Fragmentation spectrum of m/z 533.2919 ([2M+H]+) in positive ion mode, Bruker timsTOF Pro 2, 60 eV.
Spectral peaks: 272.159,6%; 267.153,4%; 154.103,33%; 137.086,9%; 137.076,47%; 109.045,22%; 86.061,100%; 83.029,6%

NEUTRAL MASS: 266.1431
FORMULA: C14H19FN2O2
SMILES: CC(Cc1ccccc1F)NC(=O)C1CC(O)CN1
